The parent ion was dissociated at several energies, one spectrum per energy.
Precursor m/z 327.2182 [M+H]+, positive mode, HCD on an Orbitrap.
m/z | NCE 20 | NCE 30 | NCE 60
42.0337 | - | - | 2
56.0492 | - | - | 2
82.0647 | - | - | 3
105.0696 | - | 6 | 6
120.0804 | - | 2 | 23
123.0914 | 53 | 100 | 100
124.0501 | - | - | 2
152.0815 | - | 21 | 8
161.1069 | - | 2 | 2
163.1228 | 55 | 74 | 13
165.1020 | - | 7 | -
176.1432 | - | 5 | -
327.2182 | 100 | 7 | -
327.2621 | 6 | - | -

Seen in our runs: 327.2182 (C19H27N4O+) tops the low-energy scan, 123.0914 (C7H11N2+) tops the high-energy scan.
Based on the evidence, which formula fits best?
C19H26N4O
Top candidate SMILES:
Cc1n[nH]c(C)c1C(C)CC(=O)N1CCN(c2ccccc2)CC1
